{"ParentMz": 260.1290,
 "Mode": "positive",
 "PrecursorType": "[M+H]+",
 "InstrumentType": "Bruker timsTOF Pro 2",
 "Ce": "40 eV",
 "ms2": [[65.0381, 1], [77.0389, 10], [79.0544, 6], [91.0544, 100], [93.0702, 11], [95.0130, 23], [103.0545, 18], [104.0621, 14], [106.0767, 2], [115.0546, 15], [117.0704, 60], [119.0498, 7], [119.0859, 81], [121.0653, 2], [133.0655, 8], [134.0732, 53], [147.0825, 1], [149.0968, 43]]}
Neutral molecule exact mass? 259.1208. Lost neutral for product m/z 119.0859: C6H7NO3. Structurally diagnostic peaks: 91.0544 = benzyl/tropylium, 77.0389 = phenyl. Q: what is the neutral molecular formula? C15H17NO3. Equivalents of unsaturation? 8. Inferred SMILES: COc1ccc(C)cc1CCNC(=O)c1ccco1. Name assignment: N-[2-(2-methoxy-5-methylphenyl)ethyl]furan-2-carboxamide.
